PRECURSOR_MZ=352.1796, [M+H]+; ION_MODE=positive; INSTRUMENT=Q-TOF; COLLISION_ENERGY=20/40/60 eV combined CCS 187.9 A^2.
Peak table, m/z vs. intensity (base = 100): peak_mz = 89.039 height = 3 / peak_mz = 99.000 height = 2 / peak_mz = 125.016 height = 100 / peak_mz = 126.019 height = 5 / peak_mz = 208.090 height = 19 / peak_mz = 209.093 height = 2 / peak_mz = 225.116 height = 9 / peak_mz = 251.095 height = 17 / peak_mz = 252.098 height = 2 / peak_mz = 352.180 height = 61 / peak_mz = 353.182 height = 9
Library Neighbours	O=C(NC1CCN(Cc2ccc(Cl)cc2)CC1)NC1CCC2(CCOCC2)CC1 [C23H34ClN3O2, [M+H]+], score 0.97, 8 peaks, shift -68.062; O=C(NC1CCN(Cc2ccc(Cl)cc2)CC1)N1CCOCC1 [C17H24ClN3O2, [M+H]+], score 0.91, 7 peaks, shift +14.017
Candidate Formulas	C16H31ClNO3P (-1.9 ppm), C18H26ClN3O2 (+2.8 ppm), C8H24ClF2N9O2 (+3.9 ppm), C15H30ClN3O2S (-6.8 ppm); 42 CHNOPSFCl formulas within 10 ppm
Formula	C18H26ClN3O2
Precursor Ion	C18H27ClN3O2+
Fragments	251.095 C13H16ClN2O+; 225.116 C12H18ClN2+; 208.090 C12H15ClN+; 125.016 C7H6Cl+; 89.039 C7H5+
Groups	tertiary amine; urea; benzene ring; piperidine; aryl chloride
Name	3-{1-[(4-chlorophenyl)methyl]piperidin-4-yl}-1-(oxan-3-yl)urea
Smiles	O=C(NC1CCN(Cc2ccc(Cl)cc2)CC1)NC1CCCOC1
